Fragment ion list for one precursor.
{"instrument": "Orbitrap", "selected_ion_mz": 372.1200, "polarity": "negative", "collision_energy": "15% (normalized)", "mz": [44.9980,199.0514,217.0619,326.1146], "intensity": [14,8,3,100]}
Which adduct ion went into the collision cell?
[M+HCOO]-
Mass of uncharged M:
327.1219
Annotated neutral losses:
CH2O2 (formic acid from the adduct) to 326.1146
State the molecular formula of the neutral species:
C17H17N3O4
functional_groups:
amide, benzene ring, furan, pyrimidine
2D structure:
c1ccc2oc3c(=O)n(CC(=O)NC4CCOCC4)cnc3c2c1
